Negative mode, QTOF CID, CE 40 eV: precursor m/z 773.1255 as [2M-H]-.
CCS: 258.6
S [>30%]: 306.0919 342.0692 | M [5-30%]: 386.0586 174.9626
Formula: C15H18ClN3O5S
Groups: carboxylic acid; methoxy; sulfonamide; benzene ring; pyrazole; aryl chloride
Smiles: COCCn1nc(C)c(NS(=O)(=O)c2ccc(C(=O)O)c(Cl)c2)c1C
